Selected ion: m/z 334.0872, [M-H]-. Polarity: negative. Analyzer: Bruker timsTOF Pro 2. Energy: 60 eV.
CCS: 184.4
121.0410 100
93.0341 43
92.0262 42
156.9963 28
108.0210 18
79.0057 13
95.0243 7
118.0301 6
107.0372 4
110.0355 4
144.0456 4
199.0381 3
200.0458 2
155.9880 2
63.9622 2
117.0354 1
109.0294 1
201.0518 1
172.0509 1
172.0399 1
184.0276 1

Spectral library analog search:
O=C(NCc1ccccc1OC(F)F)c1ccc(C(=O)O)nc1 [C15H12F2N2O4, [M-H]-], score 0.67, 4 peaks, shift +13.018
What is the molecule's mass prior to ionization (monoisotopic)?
335.0940
Give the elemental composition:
C15H17N3O4S
Write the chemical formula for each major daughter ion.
156.9963 C6H5O3S-; 108.0210 C4H2N3O-; 95.0243 C4H3N2O-; 93.0341 C6H5O-; 92.0262 C4H2N3-
Canonical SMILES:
O=S(=O)(Nc1ccc(O)nn1)c1ccc(OC2CCCC2)cc1
